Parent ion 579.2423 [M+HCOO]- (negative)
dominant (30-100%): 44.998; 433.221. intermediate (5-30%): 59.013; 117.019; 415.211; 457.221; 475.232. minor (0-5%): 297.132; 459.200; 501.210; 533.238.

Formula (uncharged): C28H38O10
Key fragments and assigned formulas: 501.210 C27H33O9-, 475.232 C26H35O8-, 457.221 C26H33O7-, 433.221 C24H33O7-, 415.211 C24H31O6-, 117.019 C4H5O4-, 59.013 C2H3O2-, 44.998 CHO2-
What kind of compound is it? Lipids and lipid-like molecules > Steroids and steroid derivatives > Steroid lactones
Structure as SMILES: C=C1CC2C3(C)C(O)CC(=O)C(C)(C)C3C(O)C(OC(C)=O)C2(C)C2C(=O)OC(C)(C(=O)OC)C(=O)C12C
MS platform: Orbitrap ID-X
Collision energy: 20% (normalized)
